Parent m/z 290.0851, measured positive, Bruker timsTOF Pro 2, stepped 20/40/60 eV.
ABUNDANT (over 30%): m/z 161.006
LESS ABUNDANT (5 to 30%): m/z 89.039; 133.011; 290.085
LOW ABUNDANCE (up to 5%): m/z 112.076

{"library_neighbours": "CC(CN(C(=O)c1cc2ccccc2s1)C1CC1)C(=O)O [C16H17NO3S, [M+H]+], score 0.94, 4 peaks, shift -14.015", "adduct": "[M+H]+", "neutral_mass": "289.0773", "candidate_formulas": "C9H14F3NO6 (+1.7 ppm), C15H15NO3S (+1.9 ppm), C10H22Cl2NO2P (+4.5 ppm), C9H20ClNO5S (+9.5 ppm), C12H19NO3S2 (-9.7 ppm); 36 CHNOPSFCl formulas within 10 ppm", "formula": "C15H15NO3S", "rdbe": "9", "name": "1-(1-benzothiophene-3-carbonyl)piperidine-4-carboxylic acid", "smiles": "O=C(O)C1CCN(C(=O)c2csc3ccccc23)CC1"}
